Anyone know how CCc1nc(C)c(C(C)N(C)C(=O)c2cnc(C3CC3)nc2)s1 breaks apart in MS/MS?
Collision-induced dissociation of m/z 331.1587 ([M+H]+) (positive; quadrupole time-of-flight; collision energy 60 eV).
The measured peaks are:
[
73.0107, int 14
92.0495, int 37
93.0469, int 16
113.0298, int 88 <C5H7NS+>
119.0608, int 100 <C7H7N2+>
128.0534, int 63 <C6H10NS+>
147.0559, int 26 <C8H7N2O+>
154.0693, int 15 <C8H12NS+>
]
